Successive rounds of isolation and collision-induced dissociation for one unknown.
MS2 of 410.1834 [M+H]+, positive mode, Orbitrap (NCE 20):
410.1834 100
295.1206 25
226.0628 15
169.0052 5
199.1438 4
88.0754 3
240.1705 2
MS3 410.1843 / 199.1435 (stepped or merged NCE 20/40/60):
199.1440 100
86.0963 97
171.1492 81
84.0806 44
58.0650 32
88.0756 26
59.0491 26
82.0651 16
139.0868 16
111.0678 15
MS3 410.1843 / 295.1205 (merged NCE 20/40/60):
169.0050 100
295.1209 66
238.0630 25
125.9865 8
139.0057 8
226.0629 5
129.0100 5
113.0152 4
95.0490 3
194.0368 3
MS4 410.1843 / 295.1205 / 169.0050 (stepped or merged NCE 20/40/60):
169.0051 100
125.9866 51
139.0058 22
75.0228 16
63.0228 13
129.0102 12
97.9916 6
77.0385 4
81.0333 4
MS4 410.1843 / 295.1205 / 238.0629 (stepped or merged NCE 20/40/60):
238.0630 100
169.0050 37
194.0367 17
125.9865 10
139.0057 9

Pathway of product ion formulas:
C20H29ClN3O4+, minus C10H10ClNO2 gives C10H19N2O2+
C20H29ClN3O4+, minus C5H9NO2 gives C15H20ClN2O2+, minus C7H14N2 gives C8H6ClO2+
C20H29ClN3O4+, minus C5H9NO2 gives C15H20ClN2O2+, minus C3H7N gives C12H13ClNO2+
FORMULA	C20H28ClN3O4
SMILES	c1(OC)ccc(Cl)cc1C(=O)N1CCCN(C2CCN(CCOC)C2=O)CC1
NAME	3-[4-(5-CHLORO-2-METHOXYBENZOYL)-1,4-DIAZEPAN-1-YL]-1-(2-METHOXYETHYL)PYRROLIDIN-2-ONE
